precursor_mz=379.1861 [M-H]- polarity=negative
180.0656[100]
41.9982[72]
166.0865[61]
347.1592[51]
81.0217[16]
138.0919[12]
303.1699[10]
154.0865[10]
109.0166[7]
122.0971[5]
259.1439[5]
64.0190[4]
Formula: C19H28N2O6
Diagnostic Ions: 41.9982 = cyanate
Rdbe: 7
Smiles: COC(=O)C(CC(C)C)NC(=O)CCNC(=O)c1ccc(OC)c(OC)c1
Instrument: Orbitrap ID-X, MSn scans merged into one pseudo-MS2
Collision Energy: stepped or merged NCE 15/20/40/60
